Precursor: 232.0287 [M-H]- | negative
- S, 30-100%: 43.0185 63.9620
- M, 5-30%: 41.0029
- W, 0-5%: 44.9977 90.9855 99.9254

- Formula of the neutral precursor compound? C8H11NO5S
- Fragment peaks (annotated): 90.9855 C2H3O2S-, 63.9620 O2S-, 44.9977 CHO2-, 43.0185 C2H3O-, 41.0029 C2HO-
- Give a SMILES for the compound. CC1(C)C(C(=O)O)N2C(=O)CC2S1(=O)=O
- Name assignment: Sulbactam
- Instrument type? Orbitrap ID-X
- Which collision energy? 60% (normalized)
